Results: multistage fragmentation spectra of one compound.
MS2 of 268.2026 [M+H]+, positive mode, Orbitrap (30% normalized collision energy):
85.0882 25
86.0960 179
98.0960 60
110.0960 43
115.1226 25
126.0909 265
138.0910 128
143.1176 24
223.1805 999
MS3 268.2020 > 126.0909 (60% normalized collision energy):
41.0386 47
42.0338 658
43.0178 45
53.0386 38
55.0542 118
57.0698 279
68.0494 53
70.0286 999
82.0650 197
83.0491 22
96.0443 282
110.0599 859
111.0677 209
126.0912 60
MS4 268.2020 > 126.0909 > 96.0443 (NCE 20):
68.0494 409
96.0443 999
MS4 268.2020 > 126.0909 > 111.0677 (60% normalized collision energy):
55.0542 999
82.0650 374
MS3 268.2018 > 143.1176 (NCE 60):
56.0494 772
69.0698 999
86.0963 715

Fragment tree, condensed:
C14H26N3O2+ -(C7H14N2O)-> C7H12NO+ -(C2H6)-> C5H6NO+
C14H26N3O2+ -(C7H14N2O)-> C7H12NO+ -(CH3)-> C6H9NO+
C14H26N3O2+ -(C7H11NO)-> C7H15N2O+
1. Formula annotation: C14H25N3O2
2. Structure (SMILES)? CC(C)C(C)(NCc1nc(C(C)(C)C)co1)C(N)=O
